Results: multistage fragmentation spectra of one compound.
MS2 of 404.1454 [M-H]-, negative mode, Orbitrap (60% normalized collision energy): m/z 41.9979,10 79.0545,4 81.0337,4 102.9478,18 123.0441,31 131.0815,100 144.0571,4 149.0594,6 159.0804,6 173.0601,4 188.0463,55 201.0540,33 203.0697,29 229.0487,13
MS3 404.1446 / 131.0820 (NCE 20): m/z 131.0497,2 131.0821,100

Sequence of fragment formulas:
C19H22N3O7-, minus C14H11NO5 gives C5H11N2O2-
Question: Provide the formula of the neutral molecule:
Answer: C19H23N3O7
Question: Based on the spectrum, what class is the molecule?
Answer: Carboxylic acids and derivatives / Amino acids, peptides, and analogues
Question: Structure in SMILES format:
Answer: c1(O)cc(C)cc2oc(=O)c(CC(=O)NC(CCCNC(N)=O)C(=O)O)c(C)c12
Question: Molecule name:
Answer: EiM07-28518
